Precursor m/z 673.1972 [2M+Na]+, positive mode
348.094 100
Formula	C15H14F3N3O2
Instrument	Bruker timsTOF Pro 2
Collision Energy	20 eV
Ccs	228.6
